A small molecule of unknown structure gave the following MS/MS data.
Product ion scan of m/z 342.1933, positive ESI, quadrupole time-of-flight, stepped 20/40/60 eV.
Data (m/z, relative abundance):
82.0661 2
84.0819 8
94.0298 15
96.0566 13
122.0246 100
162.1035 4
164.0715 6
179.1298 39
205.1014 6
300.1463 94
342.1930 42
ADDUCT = [M+H]+
FORMULA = C18H23N5O2
SMILES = CC(C)Oc1ccc(C(=O)N2CCC(Nc3cccnn3)CC2)cn1
